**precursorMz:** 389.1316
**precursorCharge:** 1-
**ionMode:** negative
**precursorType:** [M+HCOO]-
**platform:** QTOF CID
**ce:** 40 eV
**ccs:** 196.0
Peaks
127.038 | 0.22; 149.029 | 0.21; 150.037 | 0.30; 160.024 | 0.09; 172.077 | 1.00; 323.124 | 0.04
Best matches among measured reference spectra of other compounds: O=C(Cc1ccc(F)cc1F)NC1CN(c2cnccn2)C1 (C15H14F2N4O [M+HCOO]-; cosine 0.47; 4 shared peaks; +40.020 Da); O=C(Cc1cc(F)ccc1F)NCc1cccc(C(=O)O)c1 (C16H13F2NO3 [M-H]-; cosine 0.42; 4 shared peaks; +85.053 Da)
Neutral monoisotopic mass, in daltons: 344.1336
MolecularFormula: C19H18F2N2O2
Give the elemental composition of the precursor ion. C20H19F2N2O4-
Main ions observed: 172.077 C11H10NO-; 127.038 C7H5F2-
Which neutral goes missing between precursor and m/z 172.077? C9H9F2NO3
Structural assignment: CC(NC(=O)Cc1c(F)cccc1F)c1ccc2c(c1)CCC(=O)N2
What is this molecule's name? 2-(2,6-difluorophenyl)-N-[1-(2-oxo-1,2,3,4-tetrahydroquinolin-6-yl)ethyl]acetamide
